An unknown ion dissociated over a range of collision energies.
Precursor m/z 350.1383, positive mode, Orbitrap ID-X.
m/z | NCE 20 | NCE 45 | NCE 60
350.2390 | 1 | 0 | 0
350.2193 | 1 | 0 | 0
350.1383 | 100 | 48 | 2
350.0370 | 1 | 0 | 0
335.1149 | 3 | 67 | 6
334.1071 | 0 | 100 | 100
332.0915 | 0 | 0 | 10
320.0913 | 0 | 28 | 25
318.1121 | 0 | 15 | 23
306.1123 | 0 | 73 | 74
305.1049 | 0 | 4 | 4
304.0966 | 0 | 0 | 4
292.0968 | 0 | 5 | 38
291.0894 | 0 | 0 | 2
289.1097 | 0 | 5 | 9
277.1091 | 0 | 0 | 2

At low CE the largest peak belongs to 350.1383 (C21H20NO4+); by high CE, 334.1071 (C20H16NO4+) is largest.
Precursor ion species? [M]+. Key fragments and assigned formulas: 335.1149 C20H17NO4+, 334.1071 C20H16NO4+, 320.0913 C19H14NO4+, 318.1121 C20H16NO3+, 306.1123 C19H16NO3+, 292.0968 C18H14NO3+. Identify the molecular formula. C21H20NO4+. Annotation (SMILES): COc1ccc2c(C)c3[n+](cc2c1OC)CCc1cc2c(cc1-3)OCO2. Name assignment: 13-Methylberberine.
